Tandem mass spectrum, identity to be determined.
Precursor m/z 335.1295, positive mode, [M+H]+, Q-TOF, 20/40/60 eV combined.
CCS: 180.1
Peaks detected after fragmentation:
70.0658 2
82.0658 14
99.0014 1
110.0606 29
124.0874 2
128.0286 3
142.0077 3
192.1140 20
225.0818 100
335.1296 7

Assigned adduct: [M+H]+. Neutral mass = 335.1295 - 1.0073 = 334.1222 Da.
Mass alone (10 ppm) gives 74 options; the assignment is C14H18N6O2S, error +3.1 ppm, RDBE 9.
Top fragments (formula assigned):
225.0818 C9H13N4OS+, loss of C5H6N2O
192.1140 C10H14N3O+, loss of C4H5N3OS
110.0606 C6H8NO+, loss of C8H11N5OS
82.0658 C5H8N+, loss of C9H11N5O2S
Possible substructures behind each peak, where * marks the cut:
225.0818 *C1CCCN1CC(=O)Nc1nnc(C)s1
192.1140 *CN1CCCC1c1noc(C2CC2)n1
110.0606 *C(=O)CN1CCCC1*
82.0658 *CN1CCCC1*
Candidate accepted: Cc1nnc(NC(=O)CN2CCCC2c2noc(C3CC3)n2)s1, C14H18N6O2S.
